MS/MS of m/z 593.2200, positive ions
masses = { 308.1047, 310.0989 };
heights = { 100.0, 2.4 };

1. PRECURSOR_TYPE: [2M+Na]+
2. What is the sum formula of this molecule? C12H19N3O3S
3. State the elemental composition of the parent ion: C24H38N6NaO6S2+
4. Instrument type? Bruker timsTOF Pro 2
5. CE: 20 eV
6. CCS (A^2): 230.6
